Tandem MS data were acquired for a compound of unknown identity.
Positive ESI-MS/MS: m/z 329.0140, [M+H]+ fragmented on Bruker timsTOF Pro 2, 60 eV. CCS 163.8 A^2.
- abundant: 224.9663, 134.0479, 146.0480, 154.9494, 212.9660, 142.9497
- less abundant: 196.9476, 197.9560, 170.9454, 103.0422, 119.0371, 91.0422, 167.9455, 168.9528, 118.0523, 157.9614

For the [M+H]+ case the neutral comes to 329.0140 - 1.0073 = 328.0067 Da.
Allowing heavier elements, C12H13BrN2O4 fits at +2.6 ppm (RDBE 7).
Formulas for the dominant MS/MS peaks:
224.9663 C8H6BrN2O+, loss of C4H8O3
212.9660 C7H6BrN2O+, loss of C5H8O3
197.9560 C7H5BrNO+, loss of C5H9NO3
196.9476 C7H4BrNO+, loss of C5H10NO3
167.9455 C6H3BrN+, loss of C6H11NO4
146.0480 C8H6N2O+, loss of C4H8BrO3
134.0479 C7H6N2O+, loss of C5H8BrO3
119.0371 C7H5NO+, loss of C5H9BrNO3
91.0422 C6H5N+, loss of C6H9BrNO4
Bond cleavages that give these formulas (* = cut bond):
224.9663 *CNc1nc2cc(Br)ccc2o1
212.9660 *Nc1nc2cc(Br)ccc2o1
197.9560 *c1nc2cc(Br)ccc2o1
196.9476 *c1nc2cc(Br)ccc2o1
Verdict: COC(=O)C(O)CCNc1nc2cc(Br)ccc2o1 (formula C12H13BrN2O4).
